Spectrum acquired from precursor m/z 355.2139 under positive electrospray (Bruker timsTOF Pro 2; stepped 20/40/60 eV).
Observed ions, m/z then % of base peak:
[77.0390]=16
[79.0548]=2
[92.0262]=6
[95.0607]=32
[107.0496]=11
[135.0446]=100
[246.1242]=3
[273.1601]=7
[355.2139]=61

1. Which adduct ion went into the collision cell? [M+H]+
2. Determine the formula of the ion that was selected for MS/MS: C20H27N4O2+
3. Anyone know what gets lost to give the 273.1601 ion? C4H6N2
4. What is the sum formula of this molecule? C20H26N4O2
5. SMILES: COc1ccc(C(=O)N(Cc2nccn2C)C2CC23CCNCC3)cc1
6. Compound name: N-{6-azaspiro[2.5]octan-1-yl}-4-methoxy-N-[(1-methyl-1H-imidazol-2-yl)methyl]benzamide
